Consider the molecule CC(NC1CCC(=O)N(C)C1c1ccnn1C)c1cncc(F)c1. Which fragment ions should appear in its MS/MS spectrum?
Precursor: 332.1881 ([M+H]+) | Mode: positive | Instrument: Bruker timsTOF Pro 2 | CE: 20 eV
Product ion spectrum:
# abundant [over 30%]
332.189 [C17H23FN5O+],178.098 [C9H12N3O+],208.133 [C10H16N4O+],209.140 [C10H17N4O+]
# less abundant [5 to 30%]
301.147 [C16H18FN4O+],124.056 [C7H7FN+],150.104,259.136 [C14H16FN4+],177.090 [C9H11N3O+],192.113 [C10H14N3O+],95.061 [C5H7N2+],126.072 [C7H9FN+]
# low abundance [up to 5%]
247.136 [C13H16FN4+],136.087 [C7H10N3+],207.093 [C11H12FN2O+],218.110 [C12H13FN3+]
CCS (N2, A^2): 175.5
